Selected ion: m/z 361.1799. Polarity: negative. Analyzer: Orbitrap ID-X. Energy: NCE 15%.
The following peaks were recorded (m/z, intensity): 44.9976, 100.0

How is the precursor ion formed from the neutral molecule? [M+HCOO]-. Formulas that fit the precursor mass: C15H28N2O3S (-1.2 ppm), C13H22F2N6O (-2.0 ppm), C12H26F2N2O5 (+2.3 ppm), C15H25F5O (-2.7 ppm), C8H25FN8O2S (+3.7 ppm); 11 CHNOPSFCl formulas within 5 ppm. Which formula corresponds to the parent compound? C15H28N2O3S. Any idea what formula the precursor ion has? C16H29N2O5S-. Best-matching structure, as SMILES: CC(C)CS(=O)(=O)C1CCN(C(=O)NC2CCCC2)CC1.
